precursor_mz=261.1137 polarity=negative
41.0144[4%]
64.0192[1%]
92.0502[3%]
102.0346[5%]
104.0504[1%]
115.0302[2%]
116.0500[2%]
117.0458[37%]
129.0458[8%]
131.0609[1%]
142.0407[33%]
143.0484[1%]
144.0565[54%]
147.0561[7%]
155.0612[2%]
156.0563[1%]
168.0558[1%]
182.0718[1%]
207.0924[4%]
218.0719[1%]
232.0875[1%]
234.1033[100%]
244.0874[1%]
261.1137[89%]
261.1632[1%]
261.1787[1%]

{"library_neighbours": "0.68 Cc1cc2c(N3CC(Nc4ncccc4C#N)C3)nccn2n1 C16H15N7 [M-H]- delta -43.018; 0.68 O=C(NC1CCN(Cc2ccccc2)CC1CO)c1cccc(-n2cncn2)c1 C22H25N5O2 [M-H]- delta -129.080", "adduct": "[M-H]-", "formula": "C16H14N4", "fragments": "234.1033 C15H12N3-; 144.0565 C8H6N3-; 142.0407 C8H4N3-; 129.0458 C8H5N2-; 117.0458 C7H5N2-; 102.0346 C7H4N-; 92.0502 C6H6N-", "smiles": "c1cncc(C2CC2Nc2ncnc3ccccc23)c1", "instrument": "Orbitrap ID-X, MSn scans merged into one pseudo-MS2", "collision_energy": "NCE 20/30/40/60 merged"}
